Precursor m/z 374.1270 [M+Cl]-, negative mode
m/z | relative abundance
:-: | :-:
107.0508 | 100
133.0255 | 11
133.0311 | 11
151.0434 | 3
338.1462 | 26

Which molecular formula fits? C19H21N3O3. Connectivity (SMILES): NC(=O)c1ccccc1N1CCC(NC(=O)Cc2ccccc2O)C1. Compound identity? 2-{3-[2-(2-hydroxyphenyl)acetamido]pyrrolidin-1-yl}benzamide. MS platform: Bruker timsTOF Pro 2. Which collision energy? 40 eV. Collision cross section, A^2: 187.7.
